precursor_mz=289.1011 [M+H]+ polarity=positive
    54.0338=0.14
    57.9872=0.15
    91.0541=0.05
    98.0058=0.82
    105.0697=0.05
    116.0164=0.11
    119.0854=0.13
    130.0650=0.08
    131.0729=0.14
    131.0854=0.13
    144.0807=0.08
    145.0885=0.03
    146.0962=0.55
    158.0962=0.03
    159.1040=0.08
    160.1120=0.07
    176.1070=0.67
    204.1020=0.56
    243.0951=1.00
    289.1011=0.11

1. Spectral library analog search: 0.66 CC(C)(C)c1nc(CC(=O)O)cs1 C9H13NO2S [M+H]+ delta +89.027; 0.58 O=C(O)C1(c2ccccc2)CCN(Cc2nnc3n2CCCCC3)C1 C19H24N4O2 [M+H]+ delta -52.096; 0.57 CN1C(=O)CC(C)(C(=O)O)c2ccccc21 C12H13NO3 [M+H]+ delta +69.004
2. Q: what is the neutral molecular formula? C15H16N2O2S
3. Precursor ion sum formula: C15H17N2O2S+
4. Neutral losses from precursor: CH2O2 (formic acid (or H2O + CO)) to 243.0951
5. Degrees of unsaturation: 9
6. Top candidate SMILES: C1(C(=O)O)c2cccc(C)c2CCN1Cc1nccs1
7. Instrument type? Orbitrap ID-X, MSn scans merged into one pseudo-MS2
8. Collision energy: merged NCE 20/30/40/60
